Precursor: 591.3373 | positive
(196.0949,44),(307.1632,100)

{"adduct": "[2M+Na]+", "formula": "C14H24N2O4", "fragments": "307.1632 C14H24N2NaO4+, 196.0949 C8H15NNaO3+", "rdbe": "4", "smiles": "CC(C)(C)C(=O)NCCC(=O)N1CCCCC1C(=O)O", "name": "1-[3-(2,2-dimethylpropanamido)propanoyl]piperidine-2-carboxylic acid", "instrument": "Bruker timsTOF Pro 2", "collision_energy": "20/40/60 eV combined", "ccs": "234.5"}
